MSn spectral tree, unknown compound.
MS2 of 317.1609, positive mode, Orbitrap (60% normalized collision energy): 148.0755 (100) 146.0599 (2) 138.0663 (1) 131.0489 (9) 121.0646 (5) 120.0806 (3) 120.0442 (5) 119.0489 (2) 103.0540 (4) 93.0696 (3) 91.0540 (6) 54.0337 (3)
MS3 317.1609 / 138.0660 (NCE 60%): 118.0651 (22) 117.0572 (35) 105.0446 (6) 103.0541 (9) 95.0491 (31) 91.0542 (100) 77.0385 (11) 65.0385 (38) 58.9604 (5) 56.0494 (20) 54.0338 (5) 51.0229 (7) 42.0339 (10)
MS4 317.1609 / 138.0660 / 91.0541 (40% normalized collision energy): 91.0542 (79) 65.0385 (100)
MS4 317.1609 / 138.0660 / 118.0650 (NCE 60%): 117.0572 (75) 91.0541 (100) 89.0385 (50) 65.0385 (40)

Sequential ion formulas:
C16H21N4O3+, minus C10H13NO2 gives C6H8N3O+
Adduct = [M+H]+
Formula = C16H20N4O3
Smiles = COCCn1cc(NC(=O)C2NCCOc3ccccc32)cn1
